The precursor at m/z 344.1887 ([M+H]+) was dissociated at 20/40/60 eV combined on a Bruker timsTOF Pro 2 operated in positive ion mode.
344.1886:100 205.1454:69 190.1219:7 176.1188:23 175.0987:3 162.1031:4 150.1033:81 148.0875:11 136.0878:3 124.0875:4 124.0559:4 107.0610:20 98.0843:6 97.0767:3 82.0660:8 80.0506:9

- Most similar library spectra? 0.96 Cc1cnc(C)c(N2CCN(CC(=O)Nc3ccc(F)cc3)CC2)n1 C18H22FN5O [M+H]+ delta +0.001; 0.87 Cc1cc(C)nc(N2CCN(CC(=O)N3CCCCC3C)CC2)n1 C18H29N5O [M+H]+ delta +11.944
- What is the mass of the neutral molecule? 343.1808
- Candidate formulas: C15H31F2NOS2 (-0.3 ppm), C15H23F2N5O2 (-1.6 ppm), C18H22FN5O (+1.7 ppm), C15H26FN5OS (-8.1 ppm), C20H25NO4 (+8.9 ppm); 36 CHNOPSFCl formulas within 10 ppm
- Best-fit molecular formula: C18H22FN5O
- What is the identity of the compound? 2-[4-(3,6-dimethylpyrazin-2-yl)piperazin-1-yl]-N-(2-fluorophenyl)acetamide
- Identify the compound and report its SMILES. Cc1cnc(C)c(N2CCN(CC(=O)Nc3ccccc3F)CC2)n1
